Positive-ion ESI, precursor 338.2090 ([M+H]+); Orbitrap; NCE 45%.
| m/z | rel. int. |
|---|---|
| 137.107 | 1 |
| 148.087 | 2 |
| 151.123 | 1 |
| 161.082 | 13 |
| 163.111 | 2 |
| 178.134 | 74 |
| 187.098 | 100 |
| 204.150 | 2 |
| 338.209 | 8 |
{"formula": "C18H23N7", "precursor_ion": "C18H24N7+", "fragments": "187.098 C10H11N4+, 178.134 C10H16N3+, 161.082 C8H9N4+", "smiles": "CCc1c(C)nc(C)nc1N1CCN(c2ccn3nccc3n2)CC1"}
